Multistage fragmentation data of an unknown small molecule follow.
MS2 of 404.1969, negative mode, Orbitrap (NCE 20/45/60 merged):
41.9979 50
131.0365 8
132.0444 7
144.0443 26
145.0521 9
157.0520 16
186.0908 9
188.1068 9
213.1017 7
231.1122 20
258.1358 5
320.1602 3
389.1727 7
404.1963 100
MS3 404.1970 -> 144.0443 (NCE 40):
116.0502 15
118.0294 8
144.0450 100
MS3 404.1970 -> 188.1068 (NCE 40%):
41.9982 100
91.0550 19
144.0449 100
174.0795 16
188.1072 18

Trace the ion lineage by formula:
C24H26N3O3- -(C12H12N2O2)-> C12H14NO-
Adduct	[M-H]-
Formula	C24H27N3O3
Class	Organic acids and derivatives / Carboxylic acids and derivatives
Smiles	COc1ccc2[nH]cc(CCNC(=O)C(C(C)C)N3Cc4ccccc4C3=O)c2c1
Name	EiM08-27874
